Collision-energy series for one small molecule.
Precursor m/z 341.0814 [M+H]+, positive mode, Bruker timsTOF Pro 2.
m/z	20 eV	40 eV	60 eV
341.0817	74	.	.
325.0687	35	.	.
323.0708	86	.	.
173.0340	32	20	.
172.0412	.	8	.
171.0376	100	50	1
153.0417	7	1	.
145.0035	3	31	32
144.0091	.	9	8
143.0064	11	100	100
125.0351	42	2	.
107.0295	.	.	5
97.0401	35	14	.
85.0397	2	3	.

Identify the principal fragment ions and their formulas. 323.0708 C14H13ClFN4O2+, 171.0376 C9H9ClF+. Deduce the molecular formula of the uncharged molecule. C14H14ClFN4O3. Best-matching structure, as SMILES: C(=O)(O)c1cn(CC(=O)NC(C)(C)c2cccc(Cl)c2F)nn1. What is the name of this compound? 1-({[2-(3-chloro-2-fluorophenyl)propan-2-yl]carbamoyl}methyl)-1H-1,2,3-triazole-4-carboxylic acid.
